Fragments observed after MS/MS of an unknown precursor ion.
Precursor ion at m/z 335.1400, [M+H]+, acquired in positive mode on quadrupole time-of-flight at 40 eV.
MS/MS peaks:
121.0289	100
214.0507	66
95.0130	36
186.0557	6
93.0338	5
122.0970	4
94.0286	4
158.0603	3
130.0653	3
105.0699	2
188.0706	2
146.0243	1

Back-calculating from [M+H]+, 335.1400 - 1.0073 yields a neutral mass of 334.1327 Da.
Considering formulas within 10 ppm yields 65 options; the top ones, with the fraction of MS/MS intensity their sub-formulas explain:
C17H19FN2O4 -0.5 ppm, 100%
C20H18N2O3 +2.9 ppm, 100%
C15H19ClN6O +5.5 ppm, 100%
Rather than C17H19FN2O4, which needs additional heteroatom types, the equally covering C20H18N2O3 is selected (+2.9 ppm, RDBE 13).
Top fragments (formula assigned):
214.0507 C12H8NO3+, loss of C8H11N
186.0557 C11H8NO2+, loss of C9H11NO
122.0970 C8H12N+, loss of C12H7NO3
95.0130 C5H3O2+, loss of C15H16N2O
94.0286 C5H4NO+, loss of C15H15NO2
Substructures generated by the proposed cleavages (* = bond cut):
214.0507 *C(=O)c1ccc(NC(=O)c2ccco2)cc1
186.0557 *c1ccc(NC(=O)c2ccco2)cc1
122.0970 *Nc1cc(C)ccc1C
95.0130 *C(=O)c1ccco1
Structure: Cc1ccc(C)c(NC(=O)c2ccc(NC(=O)c3ccco3)cc2)c1 (C20H18N2O3).
